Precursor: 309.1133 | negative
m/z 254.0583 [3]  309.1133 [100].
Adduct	[M-H]-
Candidate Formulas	C10H20FN4O4P (-0.1 ppm), C19H18O4 (+0.2 ppm), C11H19F5O4 (+0.7 ppm), C14H19ClN4O2 (+3.0 ppm), C13H19N4O3P (+3.5 ppm); 21 CHNOPSFCl formulas within 5 ppm
Formula	C19H18O4
Np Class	Shikimates and Phenylpropanoids; Isoflavonoids; 2-arylbenzofurans
Name	Moracin C
Smiles	c1cc2cc(-c3cc(O)c(CC=C(C)C)c(O)c3)oc2cc1O
Main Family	Moraceae
Instrument	Orbitrap ID-X
Collision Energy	NCE 20%
